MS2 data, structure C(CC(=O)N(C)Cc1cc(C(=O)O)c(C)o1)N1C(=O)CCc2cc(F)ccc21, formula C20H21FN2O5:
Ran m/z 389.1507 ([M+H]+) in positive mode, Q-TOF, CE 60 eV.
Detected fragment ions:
mz,intensity
121.029,100
150.072,72
139.040,61
166.067,26
79.019,18
93.034,12
130.066,9
135.049,7
124.057,5
178.067,4
148.057,3
103.055,2
CCS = 192.5
